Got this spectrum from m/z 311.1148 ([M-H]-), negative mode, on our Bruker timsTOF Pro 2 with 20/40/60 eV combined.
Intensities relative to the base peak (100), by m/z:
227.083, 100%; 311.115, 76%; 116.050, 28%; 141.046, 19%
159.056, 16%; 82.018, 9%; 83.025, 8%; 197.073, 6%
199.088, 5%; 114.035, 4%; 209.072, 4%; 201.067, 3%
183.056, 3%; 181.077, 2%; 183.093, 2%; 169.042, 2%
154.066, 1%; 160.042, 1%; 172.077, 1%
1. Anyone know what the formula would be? C16H16N4O3
2. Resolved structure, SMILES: O=C(NC1COCC1Oc1cn[nH]c1)c1cccc2cc[nH]c12
3. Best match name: N-[(3S,4S)-4-(1H-pyrazol-4-yloxy)oxolan-3-yl]-1H-indole-7-carboxamide
